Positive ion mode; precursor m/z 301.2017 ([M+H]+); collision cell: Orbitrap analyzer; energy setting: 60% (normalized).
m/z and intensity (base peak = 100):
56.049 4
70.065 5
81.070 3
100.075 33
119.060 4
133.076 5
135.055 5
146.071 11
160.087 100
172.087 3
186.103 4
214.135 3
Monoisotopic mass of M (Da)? 300.1950
What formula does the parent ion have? C17H25N4O+
Loss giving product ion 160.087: C8H15NO
What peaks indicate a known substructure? 100.075 = methylene-morpholinium
So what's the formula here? C17H24N4O
Canonical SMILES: Cc1nc(N2CCCC(CN3CCOCC3)C2)ccc1C#N
